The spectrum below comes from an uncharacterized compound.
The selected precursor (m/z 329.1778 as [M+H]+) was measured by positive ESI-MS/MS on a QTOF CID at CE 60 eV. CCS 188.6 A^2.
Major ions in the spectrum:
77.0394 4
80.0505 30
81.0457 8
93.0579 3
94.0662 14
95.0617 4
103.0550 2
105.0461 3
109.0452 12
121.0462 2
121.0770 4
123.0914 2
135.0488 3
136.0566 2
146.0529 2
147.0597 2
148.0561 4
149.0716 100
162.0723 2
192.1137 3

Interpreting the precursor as [M+H]+ gives M = 329.1778 - 1.0073, i.e. 328.1705 Da.
Mass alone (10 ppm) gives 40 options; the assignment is C18H21FN4O, error +1.8 ppm, RDBE 10.
Explaining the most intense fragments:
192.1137 C10H14N3O+, loss of C8H8FN
149.0716 C8H9N2O+, loss of C10H13FN2
148.0561 C9H7FN+, loss of C9H15N3O
135.0488 C8H6FN+, loss of C10H16N3O
109.0452 C7H6F+, loss of C11H16N4O; fluorobenzyl
Answer: 1-(5-cyclopropyl-1-methyl-1H-pyrazole-3-carbonyl)-2-(3-fluorophenyl)piperazine; C18H21FN4O; Cn1nc(C(=O)N2CCNCC2c2cccc(F)c2)cc1C1CC1
The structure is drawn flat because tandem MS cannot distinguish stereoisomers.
